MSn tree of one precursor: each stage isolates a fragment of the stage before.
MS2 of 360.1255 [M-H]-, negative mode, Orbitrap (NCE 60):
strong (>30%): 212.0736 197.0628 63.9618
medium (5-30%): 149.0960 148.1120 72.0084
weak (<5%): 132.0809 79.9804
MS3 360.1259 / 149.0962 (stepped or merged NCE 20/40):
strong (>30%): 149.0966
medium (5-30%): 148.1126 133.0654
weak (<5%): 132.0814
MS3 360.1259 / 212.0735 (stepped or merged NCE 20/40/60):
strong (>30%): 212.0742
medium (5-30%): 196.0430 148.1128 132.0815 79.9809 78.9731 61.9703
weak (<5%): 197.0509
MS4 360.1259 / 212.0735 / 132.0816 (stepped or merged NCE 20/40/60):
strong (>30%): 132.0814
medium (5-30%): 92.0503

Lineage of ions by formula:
C19H22NO4S-, minus C9H8O2 gives C10H14NO2S-, minus CH4O2S gives C9H10N-
1. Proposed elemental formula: C19H23NO4S
2. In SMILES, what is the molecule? c1cccc(CC(NS(=O)(=O)c2ccc(C(C)(C)C)cc2)C(=O)O)c1
